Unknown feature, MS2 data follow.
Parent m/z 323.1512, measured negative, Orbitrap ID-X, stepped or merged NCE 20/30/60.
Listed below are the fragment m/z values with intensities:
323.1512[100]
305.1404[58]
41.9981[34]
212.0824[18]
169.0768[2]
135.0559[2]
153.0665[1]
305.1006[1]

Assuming [M-H]-, what neutral mass results? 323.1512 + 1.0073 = 324.1585 Da.
Within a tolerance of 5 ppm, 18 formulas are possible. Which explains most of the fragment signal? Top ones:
C18H20N4O2 -0.5 ppm, 99%
C9H22FN8O2P -0.8 ppm, 99%
C10H22ClFN8O -1.3 ppm, 98%
C10H24N6O4S +1.5 ppm, 98%
Fragment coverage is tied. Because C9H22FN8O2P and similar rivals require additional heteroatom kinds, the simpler C18H20N4O2 is chosen (-0.5 ppm; RDBE 11).
Key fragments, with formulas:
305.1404 C18H17N4O-, loss of water (H2O)
212.0824 C12H10N3O-, loss of C6H9NO
41.9981 CNO-, loss of C17H19N3O; cyanate
Which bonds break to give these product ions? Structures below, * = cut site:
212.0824 *NC(=O)c1ccc(-c2ccc(C)nn2)cc1
Best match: rac-N-[(1R,3S)-3-carbamoylcyclopentyl]-4-(6-methylpyridazin-3-yl)benzamide (C18H20N4O2), SMILES Cc1ccc(-c2ccc(C(=O)NC3CCC(C(N)=O)C3)cc2)nn1
